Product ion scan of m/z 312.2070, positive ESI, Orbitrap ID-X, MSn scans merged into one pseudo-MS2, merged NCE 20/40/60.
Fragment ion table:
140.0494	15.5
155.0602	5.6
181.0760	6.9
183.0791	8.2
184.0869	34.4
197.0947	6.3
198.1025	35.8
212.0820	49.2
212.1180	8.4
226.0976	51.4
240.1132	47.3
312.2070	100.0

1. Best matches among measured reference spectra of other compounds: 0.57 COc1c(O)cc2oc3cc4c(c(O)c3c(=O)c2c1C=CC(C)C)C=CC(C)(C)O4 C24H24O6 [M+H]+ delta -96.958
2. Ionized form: [M+H]+
3. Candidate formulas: C19H25N3O (-0.1 ppm), C9H23F2N9O (+1.2 ppm), C11H29N5O3S (+2.0 ppm), C16H26FN3O2 (-3.8 ppm), C14H25F4N3 (+4.1 ppm); 7 CHNOPSFCl formulas within 5 ppm
4. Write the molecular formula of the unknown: C19H25N3O
5. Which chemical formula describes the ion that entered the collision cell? C19H26N3O+
6. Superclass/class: Pyridines and derivatives / 3-pyridinecarbonitriles
7. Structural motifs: nitrile, pyridine, furan
8. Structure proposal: CCCCCc1nc(N)c(C#N)c(-c2ccco2)c1CCCC
9. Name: 2-amino-5-butyl-4-(furan-2-yl)-6-pentylpyridine-3-carbonitrile
